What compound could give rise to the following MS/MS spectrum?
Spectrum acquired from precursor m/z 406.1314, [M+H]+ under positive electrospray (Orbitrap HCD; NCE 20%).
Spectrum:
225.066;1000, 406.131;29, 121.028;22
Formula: C23H20ClN3O2
Groups: amide; benzene ring; pyridine; aryl chloride
Smiles: O=C(NCC1(c2ccc(Cl)cc2)CC1)c1ccc(NC(=O)c2ccncc2)cc1
